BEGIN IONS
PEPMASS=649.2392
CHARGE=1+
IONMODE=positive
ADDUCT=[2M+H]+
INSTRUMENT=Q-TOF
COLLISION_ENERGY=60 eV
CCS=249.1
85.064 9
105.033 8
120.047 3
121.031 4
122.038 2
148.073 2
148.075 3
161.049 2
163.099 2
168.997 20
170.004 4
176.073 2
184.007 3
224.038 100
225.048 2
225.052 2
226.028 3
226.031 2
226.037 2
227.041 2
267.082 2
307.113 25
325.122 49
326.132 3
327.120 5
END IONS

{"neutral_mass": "324.1144", "formula": "C15H20N2O4S", "fragments": "224.038 C10H10NO3S+; 184.007 C7H6NO3S+; 168.997 C7H5O3S+; 105.033 C7H5O+; 85.064 C5H9O+", "diagnostic_ions": "105.033 = benzoyl", "groups": "amide, sulfonamide, benzene ring", "smiles": "C=CCNS(=O)(=O)c1cccc(C(=O)NC2CCCOC2)c1"}
